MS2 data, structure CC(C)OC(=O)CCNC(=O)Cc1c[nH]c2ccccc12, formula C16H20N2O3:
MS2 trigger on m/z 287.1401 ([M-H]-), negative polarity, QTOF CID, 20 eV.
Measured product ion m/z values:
+++ [>30%]: 173.072 | ++ [5-30%]: 227.083, 245.094, 287.141 | + [<5%]: 88.041, 130.067, 146.061
Ion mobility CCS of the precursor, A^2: 165.3
